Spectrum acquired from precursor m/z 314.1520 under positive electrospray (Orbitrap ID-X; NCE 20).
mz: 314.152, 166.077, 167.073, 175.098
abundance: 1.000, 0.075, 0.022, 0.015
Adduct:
[M+H]+
Formulas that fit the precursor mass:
C15H16FN7 (-1.3 ppm), C9H24ClN7OS (-1.4 ppm), C12H17F2N7O (-4.9 ppm); 18 CHNOPSFCl formulas within 5 ppm
What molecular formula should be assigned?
C15H16FN7
Top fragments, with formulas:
166.077 C8H9FN3+
Propose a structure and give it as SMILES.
Cc1cc(N2CCN(c3ncc(F)cn3)CC2)n2nccc2n1
